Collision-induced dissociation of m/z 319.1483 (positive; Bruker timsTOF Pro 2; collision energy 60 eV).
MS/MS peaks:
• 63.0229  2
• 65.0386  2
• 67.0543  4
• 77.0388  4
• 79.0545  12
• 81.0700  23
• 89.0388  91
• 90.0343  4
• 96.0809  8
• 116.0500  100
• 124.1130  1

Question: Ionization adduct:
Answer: [M+H]+
Question: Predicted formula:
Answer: C17H22N2O2S
Question: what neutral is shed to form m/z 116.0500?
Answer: C9H17NO2S
Question: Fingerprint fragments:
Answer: 77.0388 = phenyl
Question: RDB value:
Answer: 8
Question: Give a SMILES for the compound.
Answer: Cc1ccc(C#N)cc1S(=O)(=O)N1C(C)CC2CCCCC21
